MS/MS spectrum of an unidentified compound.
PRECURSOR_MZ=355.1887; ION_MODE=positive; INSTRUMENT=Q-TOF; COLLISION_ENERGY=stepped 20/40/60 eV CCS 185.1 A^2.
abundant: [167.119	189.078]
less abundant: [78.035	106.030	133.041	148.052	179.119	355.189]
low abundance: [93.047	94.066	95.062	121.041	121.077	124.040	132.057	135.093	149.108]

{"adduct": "[M+H]+", "neutral_mass": "354.1804", "precursor_ion": "C18H23N6O2+", "fragments": "189.078 C9H9N4O+, 167.119 C9H15N2O+, 148.052 C7H6N3O+, 133.041 C7H5N2O+, 106.030 C6H4NO+", "formula": "C18H22N6O2", "rdbe": "11", "groups": "aniline nitrogen; pyridine; pyrazole", "smiles": "Cc1noc(-c2cccnc2NCC2CCCOC2c2cnn(C)c2)n1"}
